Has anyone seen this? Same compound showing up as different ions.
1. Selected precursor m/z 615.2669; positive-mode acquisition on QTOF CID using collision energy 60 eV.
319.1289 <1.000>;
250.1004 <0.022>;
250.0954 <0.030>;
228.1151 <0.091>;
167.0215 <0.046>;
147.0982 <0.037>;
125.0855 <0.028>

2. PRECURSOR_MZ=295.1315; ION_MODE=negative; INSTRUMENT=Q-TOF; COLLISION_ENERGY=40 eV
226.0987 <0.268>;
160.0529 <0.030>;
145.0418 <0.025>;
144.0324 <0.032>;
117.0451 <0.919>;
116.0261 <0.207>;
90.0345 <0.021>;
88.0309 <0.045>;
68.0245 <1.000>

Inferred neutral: 296.1388 from 615.2669 as [2M+Na]+, 296.1388 from 295.1315 as [M-H]-
{"formula": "C15H16N6O", "fragments": "from the [M-H]- precursor, 226.0987 C13H12N3O-, 160.0529 C8H6N3O-, 117.0451 C7H5N2-, 68.0245 C2H2N3-", "smiles": "c1cn(CC2CCCN2C(=O)c2n[nH]c3ccccc23)nn1", "name": "3-[(2S)-2-[(1H-1,2,3-triazol-1-yl)methyl]pyrrolidine-1-carbonyl]-1H-indazole"}
